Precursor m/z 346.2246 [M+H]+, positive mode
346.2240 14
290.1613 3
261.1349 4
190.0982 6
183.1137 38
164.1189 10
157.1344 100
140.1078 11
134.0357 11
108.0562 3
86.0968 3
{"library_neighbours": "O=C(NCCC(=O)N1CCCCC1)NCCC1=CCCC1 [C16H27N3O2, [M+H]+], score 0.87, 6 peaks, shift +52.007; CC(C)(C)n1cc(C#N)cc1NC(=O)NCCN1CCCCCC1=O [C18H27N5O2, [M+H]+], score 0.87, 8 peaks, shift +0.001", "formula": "C18H27N5O2", "fragments": "183.1137 C9H15N2O2+, 164.1189 C9H14N3+, 157.1344 C8H17N2O+, 140.1078 C8H14NO+, 134.0357 C6H4N3O+", "rdbe": "8", "groups": "amide, nitrile, urea, piperidine", "smiles": "CC(C)(C)n1cc(C#N)cc1NC(=O)NCCC(=O)N1CCCCC1", "instrument": "Bruker timsTOF Pro 2", "collision_energy": "20 eV", "ccs": "195.9"}
